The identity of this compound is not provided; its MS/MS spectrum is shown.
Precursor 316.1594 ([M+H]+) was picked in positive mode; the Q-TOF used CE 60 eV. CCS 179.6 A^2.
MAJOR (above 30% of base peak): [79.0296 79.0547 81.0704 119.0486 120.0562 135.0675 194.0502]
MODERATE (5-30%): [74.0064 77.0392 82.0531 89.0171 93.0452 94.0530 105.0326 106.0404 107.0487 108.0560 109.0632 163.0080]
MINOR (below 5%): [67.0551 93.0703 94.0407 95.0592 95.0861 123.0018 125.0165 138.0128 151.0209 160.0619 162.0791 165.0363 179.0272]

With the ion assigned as [M+H]+, the free molecule has mass 316.1594 - 1.0073 = 315.1521.
How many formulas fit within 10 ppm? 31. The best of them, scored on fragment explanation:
C16H21N5S +1.1 ppm, 100%
C15H23ClFN3O +2.4 ppm, 96%
C13H22FN5OS -2.5 ppm, 98%
C13H19F2N5O2 +4.6 ppm, 96%
Since C16H21N5S explains more fragment intensity than any rival, it was chosen (+1.1 ppm, RDBE 9).
MS2 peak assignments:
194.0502 C7H8N5S+, loss of C9H14
163.0080 C6H3N4S+, loss of C10H19N
125.0165 C5H5N2S+, loss of C11H17N3
93.0703 C7H9+, loss of C9H13N5S
81.0704 C6H9+, loss of C10H13N5S
79.0547 C6H7+, loss of C10H15N5S
79.0296 C4H3N2+, loss of C12H19N3S
Fragments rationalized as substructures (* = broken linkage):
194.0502 *Sc1nnc(-c2cnccn2)n1C
93.0703 *CCC=CCCC*
79.0296 *c1cnccn1
The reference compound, Cn1c(SCC2CCC=CCCC2)nnc1-c1cnccn1, has the formula C16H21N5S.
